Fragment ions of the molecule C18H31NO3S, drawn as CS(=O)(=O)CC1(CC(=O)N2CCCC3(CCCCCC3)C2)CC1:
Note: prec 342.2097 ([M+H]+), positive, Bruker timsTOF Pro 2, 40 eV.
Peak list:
**tall (>30%)** 168.176 [C11H22N+],194.155 [C12H20NO+],262.217 [C17H28NO+]
**medium (5-30%)** 83.050 [C5H7O+],95.086 [C7H11+],98.060 [C5H8NO+],100.076 [C5H10NO+],109.102 [C8H13+],112.076 [C6H10NO+],126.092 [C7H12NO+],147.048 [C6H11O2S+],166.160 [C11H20N+],175.043 [C7H11O3S+],177.128 [C12H17O+]
**short (<5%)** 81.070 [C6H9+],83.086 [C6H11+],149.133 [C11H17+],176.144 [C12H18N+],234.186 [C15H24NO+],342.210 [C18H32NO3S+]
